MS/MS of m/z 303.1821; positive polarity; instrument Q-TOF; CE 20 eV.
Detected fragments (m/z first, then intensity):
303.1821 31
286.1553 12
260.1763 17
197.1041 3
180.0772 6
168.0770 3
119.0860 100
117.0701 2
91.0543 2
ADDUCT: [M+H]+
FORMULA: C16H22N4O2
SMILES: C(NC(=O)Nc1ccn(CCOC)n1)c1ccccc1CC
